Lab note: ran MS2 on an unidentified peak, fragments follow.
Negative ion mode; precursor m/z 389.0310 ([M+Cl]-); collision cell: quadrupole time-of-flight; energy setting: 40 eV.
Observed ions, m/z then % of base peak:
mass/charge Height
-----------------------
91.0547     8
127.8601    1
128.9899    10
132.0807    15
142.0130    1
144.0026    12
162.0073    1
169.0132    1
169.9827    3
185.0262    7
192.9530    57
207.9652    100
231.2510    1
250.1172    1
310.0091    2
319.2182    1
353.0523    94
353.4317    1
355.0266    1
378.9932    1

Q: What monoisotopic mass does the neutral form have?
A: 354.0605
Q: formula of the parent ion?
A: C16H16Cl2FN2O2S-
Q: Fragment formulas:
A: 353.0523 C16H15ClFN2O2S-, 207.9652 C6H4ClFNO2S-, 192.9530 C6H3ClFO2S-, 132.0807 C9H10N-, 91.0547 C7H7-
Q: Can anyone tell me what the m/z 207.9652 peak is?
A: C6H4ClFNO2S-
Q: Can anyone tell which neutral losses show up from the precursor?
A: ClH (hydrogen chloride) to 353.0523
Q: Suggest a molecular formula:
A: C16H16ClFN2O2S
Q: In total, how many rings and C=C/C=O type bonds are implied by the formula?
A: 9
Q: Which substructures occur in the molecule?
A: secondary amine, sulfonamide, benzene ring, pyrrolidine, aryl fluoride, aryl chloride
Q: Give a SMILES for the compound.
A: O=S(=O)(NC1CNCC1c1ccccc1)c1cc(F)cc(Cl)c1
